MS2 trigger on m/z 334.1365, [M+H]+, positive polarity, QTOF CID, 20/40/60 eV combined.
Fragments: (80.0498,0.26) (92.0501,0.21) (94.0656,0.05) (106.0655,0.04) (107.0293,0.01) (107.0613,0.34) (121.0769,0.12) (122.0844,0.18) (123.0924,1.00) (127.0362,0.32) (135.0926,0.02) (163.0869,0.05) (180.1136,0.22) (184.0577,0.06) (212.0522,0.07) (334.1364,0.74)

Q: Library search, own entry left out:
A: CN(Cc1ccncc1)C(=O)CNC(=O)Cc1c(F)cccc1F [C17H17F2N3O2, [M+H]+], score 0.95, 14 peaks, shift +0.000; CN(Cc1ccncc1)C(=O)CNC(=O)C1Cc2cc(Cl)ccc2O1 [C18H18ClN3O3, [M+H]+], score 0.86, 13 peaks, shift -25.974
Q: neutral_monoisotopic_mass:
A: 333.1289
Q: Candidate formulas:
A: C17H17F2N3O2 (+1.0 ppm), C20H19N3S (-2.2 ppm), C10H24ClN3O7 (-3.2 ppm), C15H19N5O2S (+9.8 ppm); 55 CHNOPSFCl formulas within 10 ppm
Q: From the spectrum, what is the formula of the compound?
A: C17H17F2N3O2
Q: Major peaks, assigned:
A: 180.1136 C9H14N3O+, 127.0362 C7H5F2+, 80.0498 C5H6N+
Q: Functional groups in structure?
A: amide, benzene ring, pyridine, aryl fluoride
Q: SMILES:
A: CN(Cc1ccncc1)C(=O)CNC(=O)Cc1ccc(F)c(F)c1
